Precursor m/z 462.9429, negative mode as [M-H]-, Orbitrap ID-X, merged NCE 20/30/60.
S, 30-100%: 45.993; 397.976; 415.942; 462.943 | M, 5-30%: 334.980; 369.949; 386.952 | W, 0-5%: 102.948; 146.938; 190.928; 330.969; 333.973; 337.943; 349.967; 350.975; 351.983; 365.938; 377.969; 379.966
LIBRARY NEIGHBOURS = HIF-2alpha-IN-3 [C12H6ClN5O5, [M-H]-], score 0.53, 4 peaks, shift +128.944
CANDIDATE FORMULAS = C11H17Cl2F2O7PS2 (+0.7 ppm), C14H5FO17 (-1.9 ppm), C13H4Cl2F6N4O4 (-2.6 ppm), C14H10ClN2O10PS (+4.2 ppm); 162 CHNOPSFCl formulas within 5 ppm
FORMULA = C13H4Cl2F6N4O4
SMILES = O=[N+]([O-])c1cc(C(F)(F)F)c(Cl)c([N+](=O)[O-])c1Nc1ncc(C(F)(F)F)cc1Cl
NAME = Fluazinam
